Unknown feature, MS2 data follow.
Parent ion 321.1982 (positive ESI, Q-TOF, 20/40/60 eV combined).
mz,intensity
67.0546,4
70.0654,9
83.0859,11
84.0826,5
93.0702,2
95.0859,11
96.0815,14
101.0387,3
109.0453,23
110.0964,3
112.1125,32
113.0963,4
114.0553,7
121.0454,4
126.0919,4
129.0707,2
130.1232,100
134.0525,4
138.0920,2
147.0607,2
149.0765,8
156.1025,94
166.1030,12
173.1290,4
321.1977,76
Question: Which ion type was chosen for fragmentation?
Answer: [M+H]+
Question: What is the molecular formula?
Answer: C18H25FN2O2
Question: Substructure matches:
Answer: alcohol; urea; benzene ring; piperidine; aryl fluoride
Question: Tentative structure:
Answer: CC1(CO)CCN(C(=O)NCC2(c3ccccc3F)CC2)CC1
